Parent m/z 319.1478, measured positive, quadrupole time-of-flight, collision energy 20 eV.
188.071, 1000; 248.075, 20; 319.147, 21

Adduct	[M+H]+
Formula	C17H22N2O2S
Fragments	188.071 C11H10NO2+
Smiles	CCCC1SCCN1C(=O)c1ccc2c(c1)CCC(=O)N2C
